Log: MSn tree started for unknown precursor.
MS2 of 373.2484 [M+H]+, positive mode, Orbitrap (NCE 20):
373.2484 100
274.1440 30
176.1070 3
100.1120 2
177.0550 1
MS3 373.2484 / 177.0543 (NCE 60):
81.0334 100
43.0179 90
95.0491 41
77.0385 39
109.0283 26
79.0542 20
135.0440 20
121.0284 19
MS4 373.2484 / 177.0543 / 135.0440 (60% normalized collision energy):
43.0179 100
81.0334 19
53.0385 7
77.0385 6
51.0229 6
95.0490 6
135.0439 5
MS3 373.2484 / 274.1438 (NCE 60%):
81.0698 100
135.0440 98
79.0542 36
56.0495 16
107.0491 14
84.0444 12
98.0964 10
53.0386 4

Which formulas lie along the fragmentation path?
C22H33N2O3+, minus C12H24N2 gives C10H9O3+, minus C2H2O gives C8H7O2+
C22H33N2O3+, minus C6H13N gives C16H20NO3+
formula	C22H32N2O3
smiles	CC1CCN(C2CCC(NC(=O)CC3COc4ccccc4O3)CC2)CC1
